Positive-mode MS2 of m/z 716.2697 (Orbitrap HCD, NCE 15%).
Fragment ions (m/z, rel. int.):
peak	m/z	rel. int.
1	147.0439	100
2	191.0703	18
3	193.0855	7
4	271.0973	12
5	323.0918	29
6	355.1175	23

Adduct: [M+NH4]+
Formula: C39H38O12
Name: Dadahol A
Smiles: COc1cc(C(O)C(COC(=O)C=Cc2ccc(O)cc2)Oc2c(OC)cc(C=CCOC(=O)C=Cc3ccc(O)cc3)cc2OC)ccc1O
Reported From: Artocarpus lacucha, Artocarpus dadah
